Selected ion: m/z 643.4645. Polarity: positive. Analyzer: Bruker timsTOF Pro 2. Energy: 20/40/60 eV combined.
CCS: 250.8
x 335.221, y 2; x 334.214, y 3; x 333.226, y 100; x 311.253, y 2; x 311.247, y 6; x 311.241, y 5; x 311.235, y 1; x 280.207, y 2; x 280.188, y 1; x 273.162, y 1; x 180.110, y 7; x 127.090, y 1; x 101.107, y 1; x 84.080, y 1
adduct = [2M+Na]+
formula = C16H30N4O2
precursor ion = C32H60N8NaO4+
rdbe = 4
name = N-cyclooctyl-4-[(methylcarbamoyl)amino]piperidine-1-carboxamide
smiles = CNC(=O)NC1CCN(C(=O)NC2CCCCCCC2)CC1
